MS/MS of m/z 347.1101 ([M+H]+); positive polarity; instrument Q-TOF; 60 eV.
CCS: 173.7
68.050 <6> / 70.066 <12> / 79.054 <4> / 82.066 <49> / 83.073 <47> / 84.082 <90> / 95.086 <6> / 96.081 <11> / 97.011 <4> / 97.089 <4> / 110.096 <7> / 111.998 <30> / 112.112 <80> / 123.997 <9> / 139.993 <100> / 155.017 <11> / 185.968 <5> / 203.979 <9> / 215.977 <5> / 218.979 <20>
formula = C14H22N2O4S2
fragments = 139.993 C6H4O2S+, 112.112 C7H14N+, 84.082 C5H10N+
smiles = Cc1csc(C(=O)OC)c1S(=O)(=O)NC(C)C1CCCNC1
